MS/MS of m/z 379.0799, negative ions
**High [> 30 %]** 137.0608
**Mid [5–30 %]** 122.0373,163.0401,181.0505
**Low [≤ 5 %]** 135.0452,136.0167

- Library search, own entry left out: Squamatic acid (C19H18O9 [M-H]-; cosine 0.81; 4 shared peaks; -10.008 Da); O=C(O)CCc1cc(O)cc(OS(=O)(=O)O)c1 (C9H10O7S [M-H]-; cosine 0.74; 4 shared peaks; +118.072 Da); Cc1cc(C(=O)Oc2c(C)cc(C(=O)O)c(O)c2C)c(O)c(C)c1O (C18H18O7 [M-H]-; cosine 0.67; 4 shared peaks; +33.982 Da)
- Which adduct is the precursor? [M+Cl]-
- Neutral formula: C15H20O9
- Identify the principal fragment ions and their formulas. 181.0505 C9H9O4-, 163.0401 C9H7O3-, 137.0608 C8H9O2-
- Resolved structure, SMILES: O=C(O)CCc1cccc(O)c1OC1OC(CO)C(O)C(O)C1O
- Instrument: Orbitrap ID-X
- Energy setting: NCE 60%
